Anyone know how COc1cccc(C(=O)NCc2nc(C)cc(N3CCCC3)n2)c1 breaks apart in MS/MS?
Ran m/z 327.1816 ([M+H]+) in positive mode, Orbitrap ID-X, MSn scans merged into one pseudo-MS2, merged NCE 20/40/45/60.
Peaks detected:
51.0229   0.08 (C4H3+)
63.0228   0.07 (C5H3+)
64.0306   0.08 (C5H4+)
70.0649   0.30 (C4H8N+)
92.0255   0.22 (C6H4O+)
95.0490   0.23 (C6H7O+)
107.0489   0.07 (C7H7O+)
125.0594   0.20
135.0438   0.38 (C8H7O2+)
176.1181   0.15 (C10H14N3+)
309.1709   0.21 (C18H21N4O+)
327.1811   1.00 (C18H23N4O2+)
